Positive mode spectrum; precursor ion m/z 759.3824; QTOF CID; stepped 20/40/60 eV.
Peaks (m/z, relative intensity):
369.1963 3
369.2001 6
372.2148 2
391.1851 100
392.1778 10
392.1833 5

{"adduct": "[2M+Na]+", "formula": "C19H24N6O2", "precursor_ion": "C38H48N12NaO4+"}
